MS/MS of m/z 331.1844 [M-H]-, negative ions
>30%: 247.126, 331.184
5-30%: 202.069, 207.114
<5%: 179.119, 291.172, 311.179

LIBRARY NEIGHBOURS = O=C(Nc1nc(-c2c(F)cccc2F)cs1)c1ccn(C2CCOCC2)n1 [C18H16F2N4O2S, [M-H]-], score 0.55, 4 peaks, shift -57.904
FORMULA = C16H26F2N2O3
SMILES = CN(C)C(=O)C1CCCC(NC(=O)C(F)(F)C2(O)CCCC2)C1
INSTRUMENT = Bruker timsTOF Pro 2
COLLISION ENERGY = 20 eV
CCS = 177.5
